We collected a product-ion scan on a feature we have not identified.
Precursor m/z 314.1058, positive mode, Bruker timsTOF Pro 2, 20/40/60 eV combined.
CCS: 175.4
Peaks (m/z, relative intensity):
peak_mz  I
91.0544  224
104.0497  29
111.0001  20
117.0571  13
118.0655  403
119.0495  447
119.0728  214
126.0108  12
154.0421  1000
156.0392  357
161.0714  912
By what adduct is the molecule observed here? [M+H]+. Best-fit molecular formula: C17H16ClN3O. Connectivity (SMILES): Cc1cccc(-c2nnc(C(C)Nc3ccc(Cl)cc3)o2)c1.
